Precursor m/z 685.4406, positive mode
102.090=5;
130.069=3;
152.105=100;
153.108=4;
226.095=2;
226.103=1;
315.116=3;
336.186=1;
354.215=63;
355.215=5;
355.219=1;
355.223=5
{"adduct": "[2M+Na]+", "neutral_mass": "331.2260", "formula": "C19H29N3O2", "fragments": "354.215 C19H29N3NaO2+, 152.105 C7H15NNaO+, 102.090 C5H12NO+", "smiles": "CN1CCC(CNC(=O)N2CCCC2C(C)(C)O)c2ccccc21", "instrument": "Bruker timsTOF Pro 2", "collision_energy": "60 eV", "ccs": "254.6"}
